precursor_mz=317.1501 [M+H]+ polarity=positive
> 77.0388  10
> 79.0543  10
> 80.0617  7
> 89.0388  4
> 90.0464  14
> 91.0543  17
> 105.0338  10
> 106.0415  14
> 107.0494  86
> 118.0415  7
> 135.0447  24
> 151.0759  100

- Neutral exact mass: 316.1423
- Elemental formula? C17H20N2O4
- Index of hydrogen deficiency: 9
- Please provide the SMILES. CCOC(=O)c1ccc(NCc2ccc(OC)c(OC)c2)cn1
- Any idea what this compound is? ethyl 5-{[(3,4-dimethoxyphenyl)methyl]amino}pyridine-2-carboxylate
- Instrument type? Bruker timsTOF Pro 2
- Collision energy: 60 eV
- CCS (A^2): 182.3
